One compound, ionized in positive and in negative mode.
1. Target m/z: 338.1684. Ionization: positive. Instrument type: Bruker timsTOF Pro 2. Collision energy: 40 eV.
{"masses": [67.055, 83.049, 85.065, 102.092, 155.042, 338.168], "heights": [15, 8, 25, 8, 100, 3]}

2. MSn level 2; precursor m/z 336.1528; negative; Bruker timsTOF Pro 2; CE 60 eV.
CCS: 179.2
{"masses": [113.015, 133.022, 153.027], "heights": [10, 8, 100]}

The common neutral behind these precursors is 337.1611 from 338.1684 as [M+H]+, 337.1601 from 336.1528 as [M-H]-.
Identify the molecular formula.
C17H21F2N3O2
Which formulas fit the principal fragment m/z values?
from the [M+H]+ precursor, 155.042 C7H5F2N2+, 102.092 C5H12NO+, 85.065 C5H9O+, 83.049 C5H7O+, 67.055 C5H7+
Molecular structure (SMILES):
CC(C)C(C(=O)NC1CCOCC1)n1cnc2cc(F)c(F)cc21
